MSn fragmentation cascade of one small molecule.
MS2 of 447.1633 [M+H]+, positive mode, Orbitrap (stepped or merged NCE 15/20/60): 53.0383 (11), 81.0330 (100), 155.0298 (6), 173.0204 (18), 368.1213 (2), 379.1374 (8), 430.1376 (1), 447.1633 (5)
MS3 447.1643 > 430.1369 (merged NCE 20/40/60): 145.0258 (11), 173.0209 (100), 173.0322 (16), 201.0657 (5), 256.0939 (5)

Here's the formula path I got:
C22H22F3N4O3+ -(H3N)-> C22H19F3N3O3+
State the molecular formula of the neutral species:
C22H21F3N4O3
Structure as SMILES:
O=C(NCc1ccco1)c1cc(C2CCN(C(=O)c3cccc(C(F)(F)F)c3)CC2)[nH]n1
